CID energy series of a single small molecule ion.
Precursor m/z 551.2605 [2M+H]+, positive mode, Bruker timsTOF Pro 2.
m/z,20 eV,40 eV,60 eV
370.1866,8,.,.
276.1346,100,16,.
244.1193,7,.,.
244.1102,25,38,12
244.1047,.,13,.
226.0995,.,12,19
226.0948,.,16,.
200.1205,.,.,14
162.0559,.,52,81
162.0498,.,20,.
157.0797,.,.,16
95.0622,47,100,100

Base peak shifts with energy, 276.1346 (C14H18N3O3+) first, then 95.0622 (C5H7N2+) at the top of the ramp.
- Major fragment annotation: 276.1346 C14H18N3O3+; 226.0995 C13H12N3O+; 162.0559 C9H8NO2+; 95.0622 C5H7N2+
- Formula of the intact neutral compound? C14H17N3O3
- SMILES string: COCc1cc(NCc2c[nH]nc2C)cc(C(=O)O)c1
